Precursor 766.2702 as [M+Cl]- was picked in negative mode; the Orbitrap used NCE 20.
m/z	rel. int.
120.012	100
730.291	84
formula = C35H46FN5O9S
neutral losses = ClH (hydrogen chloride) to 730.291
rdbe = 15
name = Danoprevir
smiles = CC(C)(C)OC(=O)NC1CCCCCC=CC2CC2(C(=O)NS(=O)(=O)C2CC2)NC(=O)C2CC(OC(=O)N3Cc4cccc(F)c4C3)CN2C1=O
